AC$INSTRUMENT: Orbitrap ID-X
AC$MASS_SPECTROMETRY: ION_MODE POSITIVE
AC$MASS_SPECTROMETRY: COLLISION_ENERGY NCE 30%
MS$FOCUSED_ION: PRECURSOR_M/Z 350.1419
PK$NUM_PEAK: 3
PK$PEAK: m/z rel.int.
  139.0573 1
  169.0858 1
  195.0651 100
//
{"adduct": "[M+H]+", "candidate_formulas": "C18H23NO4S (-0.4 ppm), C13H24ClN5O2S (+2.0 ppm), C13H26F3NO2S2 (-3.1 ppm), C11H20FN7O3S (+4.0 ppm), C19H19N5S (-4.3 ppm); 32 CHNOPSFCl formulas within 5 ppm", "formula": "C18H23NO4S", "fragments": "195.0651 C10H11O4+", "smiles": "COc1cc(C(=O)NCC(C)(C)c2ccsc2)cc(OC)c1OC"}
